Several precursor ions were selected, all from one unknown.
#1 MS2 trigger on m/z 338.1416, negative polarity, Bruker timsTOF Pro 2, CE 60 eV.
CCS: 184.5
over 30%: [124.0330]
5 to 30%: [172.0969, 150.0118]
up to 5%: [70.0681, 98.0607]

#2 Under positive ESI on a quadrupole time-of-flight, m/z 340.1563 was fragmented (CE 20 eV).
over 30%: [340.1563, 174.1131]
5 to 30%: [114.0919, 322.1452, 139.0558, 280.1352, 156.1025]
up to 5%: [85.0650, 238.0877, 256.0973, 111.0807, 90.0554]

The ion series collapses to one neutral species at 339.1489 from 338.1416 as [M-H]-; 339.1490 from 340.1563 as [M+H]+.
Q: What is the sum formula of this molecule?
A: C17H22FNO5
Q: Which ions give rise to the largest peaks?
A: from the [M+H]+ precursor, 322.1452 C17H21FNO4+; 280.1352 C15H19FNO3+; 174.1131 C8H16NO3+; 139.0558 C8H8FO+; 114.0919 C6H12NO+
Q: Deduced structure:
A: OC(=O)CCN(CC1CCCO1)C(=O)Cc1ccc(OC)c(F)c1
